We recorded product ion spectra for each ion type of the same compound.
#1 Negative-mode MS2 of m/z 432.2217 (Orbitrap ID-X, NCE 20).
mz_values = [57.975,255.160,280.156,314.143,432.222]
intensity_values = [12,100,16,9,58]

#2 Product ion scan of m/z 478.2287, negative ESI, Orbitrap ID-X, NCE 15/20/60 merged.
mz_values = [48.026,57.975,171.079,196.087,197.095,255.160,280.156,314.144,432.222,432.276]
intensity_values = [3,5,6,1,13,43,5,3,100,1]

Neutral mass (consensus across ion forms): 433.2290 from 432.2217 as [M-H]-; 433.2305 from 478.2287 as [M+HCOO]-
{"formula": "C25H31N5S", "fragments": "from the [M-H]- precursor, 314.143 C16H20N5S-, 255.160 C15H19N4-, 57.975 CNS-", "smiles": "Cc1cccc(CCNC(=S)Nc2ccc3nc(N4CCN(C)CC4)cc(C)c3c2)c1", "name": "3-[4-METHYL-2-(4-METHYLPIPERAZIN-1-YL)QUINOLIN-6-YL]-1-[2-(3-METHYLPHENYL)ETHYL]THIOUREA"}
